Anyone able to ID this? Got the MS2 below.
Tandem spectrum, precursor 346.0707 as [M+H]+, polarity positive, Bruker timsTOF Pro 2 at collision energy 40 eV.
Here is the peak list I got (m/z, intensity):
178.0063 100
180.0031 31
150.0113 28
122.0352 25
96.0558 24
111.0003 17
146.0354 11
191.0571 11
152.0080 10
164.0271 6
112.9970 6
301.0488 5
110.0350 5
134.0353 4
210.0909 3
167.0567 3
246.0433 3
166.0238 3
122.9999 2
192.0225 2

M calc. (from [M+H]+): 346.0707 - 1.0073 = 345.0634 Da
Accurate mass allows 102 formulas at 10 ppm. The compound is C15H12ClN5O3 (+1.6 ppm, 12 rings plus double bonds).
With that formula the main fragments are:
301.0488 C14H10ClN4O2+, loss of formamide (or NH3 + CO) (CH3NO)
191.0571 C8H7N4O2+, loss of C7H6ClNO
178.0063 C9H5ClNO+, loss of C6H8N4O2
164.0271 C9H7ClN+, loss of C6H6N4O3
150.0113 C8H5ClN+, loss of C7H8N4O3
122.0352 C5H4N3O+, loss of C10H9ClN2O2
111.0003 C6H4Cl+, loss of C9H9N5O3
110.0350 C4H4N3O+, loss of C11H9ClN2O2
96.0558 C4H6N3+, loss of C11H7ClN2O3
Fragment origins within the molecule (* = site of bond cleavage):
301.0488 *Cn1ccc(NC(=O)c2cc(-c3cccc(Cl)c3)no2)n1
191.0571 *Cn1ccc(NC(=O)c2cc(*)no2)n1
178.0063 *c1cc(-c2cccc(Cl)c2)no1
122.0352 *c1ccn(CC(N)=O)n1
So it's NC(=O)Cn1ccc(NC(=O)c2cc(-c3cccc(Cl)c3)no2)n1, which fits C15H12ClN5O3.
